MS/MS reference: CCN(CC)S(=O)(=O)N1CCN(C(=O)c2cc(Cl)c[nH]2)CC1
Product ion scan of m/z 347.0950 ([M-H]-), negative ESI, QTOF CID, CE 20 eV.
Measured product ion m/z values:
strong (>30%): 167.002 210.044 347.096
medium (5-30%): 64.971 151.054 169.018 181.017 194.050 220.114 274.006
weak (<5%): 196.027
Collision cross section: 180.7
